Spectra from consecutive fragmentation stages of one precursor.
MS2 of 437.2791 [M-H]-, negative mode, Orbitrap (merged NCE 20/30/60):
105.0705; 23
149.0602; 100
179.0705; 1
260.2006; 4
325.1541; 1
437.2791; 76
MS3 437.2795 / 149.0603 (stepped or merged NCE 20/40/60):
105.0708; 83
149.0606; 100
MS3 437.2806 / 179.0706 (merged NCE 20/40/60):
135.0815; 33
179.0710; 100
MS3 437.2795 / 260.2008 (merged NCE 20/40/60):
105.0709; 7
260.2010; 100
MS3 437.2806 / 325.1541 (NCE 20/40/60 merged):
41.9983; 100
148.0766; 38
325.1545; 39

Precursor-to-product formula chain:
C27H37N2O3-, minus C18H28N2O gives C9H9O2-
C27H37N2O3-, minus C10H11NO2 gives C17H26NO-
C27H37N2O3-, minus C8H16 gives C19H21N2O3-
formula: C27H38N2O3
class: Benzene and substituted derivatives / Benzoic acids and derivatives
smiles: CCCC(N(NC(=O)c1cccc(OC)c1CC)C(=O)c1cc(C)cc(C)c1)C(C)(C)C
name: Veledimex
